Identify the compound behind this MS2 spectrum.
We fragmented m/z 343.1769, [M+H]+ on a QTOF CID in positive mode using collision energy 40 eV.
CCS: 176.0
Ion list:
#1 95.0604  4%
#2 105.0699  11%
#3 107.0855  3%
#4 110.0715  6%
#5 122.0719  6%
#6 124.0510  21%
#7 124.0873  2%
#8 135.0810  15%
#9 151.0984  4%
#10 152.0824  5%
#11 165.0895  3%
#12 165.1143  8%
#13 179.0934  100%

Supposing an [M+H]+ ion, M works out to 343.1769 - 1.0073 = 342.1696 Da.
formula_candidates=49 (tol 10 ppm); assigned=C18H22N4O3; error=+1.3 ppm; rdbe=10
Fragment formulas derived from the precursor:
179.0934 C8H11N4O+, loss of C10H12O2
165.1143 C8H13N4+, loss of C10H10O3
152.0824 C7H10N3O+, loss of C11H13NO2
151.0984 C7H11N4+, loss of C11H12O3
135.0810 C9H11O+, loss of C9H12N4O2
124.0510 C5H6N3O+, loss of C13H17NO2
122.0719 C6H8N3+, loss of C12H15NO3
110.0715 C5H8N3+, loss of C13H15NO3
105.0699 C8H9+, loss of C10H14N4O3
Annotated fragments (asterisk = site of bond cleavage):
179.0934 *N1CCN(c2cnn(C)c2)C(=O)C1
135.0810 *COc1cc(C)ccc1C
124.0510 *C(=O)N(*)c1cnn(C)c1
122.0719 *CCN(*)c1cnn(C)c1
Assigned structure Cc1ccc(C)c(OCC(=O)N2CCN(c3cnn(C)c3)C(=O)C2)c1; molecular formula C18H22N4O3.
